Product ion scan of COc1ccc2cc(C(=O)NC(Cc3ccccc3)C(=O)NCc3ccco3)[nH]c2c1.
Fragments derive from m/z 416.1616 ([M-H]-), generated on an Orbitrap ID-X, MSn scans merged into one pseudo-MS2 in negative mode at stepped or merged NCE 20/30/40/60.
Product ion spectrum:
41.9982 : 282 CNO- | 131.0370 : 607 C8H5NO- | 132.0445 : 55 C8H6NO- | 146.0606 : 29 C9H8NO- | 174.0427 : 1000 C9H6N2O2-
189.0658 : 480 C10H9N2O2- | 269.0909 : 68 C15H13N2O3- | 416.1589 : 158 C24H22N3O4-
